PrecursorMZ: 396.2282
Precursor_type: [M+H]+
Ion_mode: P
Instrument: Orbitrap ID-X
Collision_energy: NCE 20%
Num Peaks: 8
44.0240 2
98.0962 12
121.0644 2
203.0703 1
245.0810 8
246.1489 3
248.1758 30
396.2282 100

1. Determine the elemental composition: C23H29N3O3
2. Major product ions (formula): 248.1758 C14H22N3O+, 98.0962 C6H12N+
3. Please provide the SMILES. COc1ccccc1CC(=O)N1CCC(Cn2nc3c(cc2=O)CCCC3)CC1
